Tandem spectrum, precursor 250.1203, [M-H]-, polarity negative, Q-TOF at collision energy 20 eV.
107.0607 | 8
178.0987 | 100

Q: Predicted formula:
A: C12H17N3O3
Q: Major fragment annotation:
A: 178.0987 C9H12N3O-, 107.0607 C6H7N2-
Q: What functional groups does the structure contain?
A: carboxylic acid; amide; pyrazole
Q: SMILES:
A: CCN(CCC(=O)O)C(=O)c1cc(C2CC2)[nH]n1
